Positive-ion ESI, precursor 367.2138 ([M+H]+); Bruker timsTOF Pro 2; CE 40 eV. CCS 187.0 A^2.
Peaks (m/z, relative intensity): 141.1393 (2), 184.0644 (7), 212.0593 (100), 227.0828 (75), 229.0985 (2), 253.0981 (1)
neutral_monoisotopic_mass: 366.2056
Main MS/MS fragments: 227.0828 C13H11N2O2+; 212.0593 C12H8N2O2+; 184.0644 C11H8N2O+
What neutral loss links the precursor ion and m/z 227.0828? C8H16N2
What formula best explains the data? C21H26N4O2
Total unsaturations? 11
What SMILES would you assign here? COc1ccccc1Nc1ncccc1C(=O)N1CCCN(C2CC2)CC1
Compound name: 3-(4-cyclopropyl-1,4-diazepane-1-carbonyl)-N-(2-methoxyphenyl)pyridin-2-amine
